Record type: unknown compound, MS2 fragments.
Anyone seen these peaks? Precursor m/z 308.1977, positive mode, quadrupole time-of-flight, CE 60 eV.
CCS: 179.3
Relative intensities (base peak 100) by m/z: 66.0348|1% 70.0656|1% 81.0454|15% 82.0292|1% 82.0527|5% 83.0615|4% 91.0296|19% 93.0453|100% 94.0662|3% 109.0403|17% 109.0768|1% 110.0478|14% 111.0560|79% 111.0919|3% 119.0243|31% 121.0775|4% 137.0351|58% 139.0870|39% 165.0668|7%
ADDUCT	[M+H]+
FORMULA	C16H25N3O3
GROUPS	urea; pyridine
SMILES	CCn1cccc(NC(=O)NC2CC(C)(C)OC2(C)C)c1=O
